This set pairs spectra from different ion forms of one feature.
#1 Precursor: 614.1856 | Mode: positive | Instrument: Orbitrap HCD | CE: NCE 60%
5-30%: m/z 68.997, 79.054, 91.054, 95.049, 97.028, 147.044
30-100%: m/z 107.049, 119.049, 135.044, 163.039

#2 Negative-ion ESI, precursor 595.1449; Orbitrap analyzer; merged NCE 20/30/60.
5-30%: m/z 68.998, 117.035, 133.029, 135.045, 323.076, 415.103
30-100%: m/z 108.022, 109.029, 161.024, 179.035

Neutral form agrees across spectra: 596.1518 from 614.1856 as [M+NH4]+; 596.1522 from 595.1449 as [M-H]-.
Q: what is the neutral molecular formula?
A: C30H28O13
Q: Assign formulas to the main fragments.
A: from the [M+NH4]+ precursor, 163.039 C9H7O3+; 135.044 C8H7O2+; 119.049 C8H7O+; 107.049 C7H7O+; 91.054 C7H7+
Q: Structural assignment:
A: O=C1C=CC(O)(C=CC(=O)OCC2OC(Oc3ccc(O)cc3)C(O)C(OC(=O)C=CC3(O)C=CC(=O)C=C3)C2O)C=C1
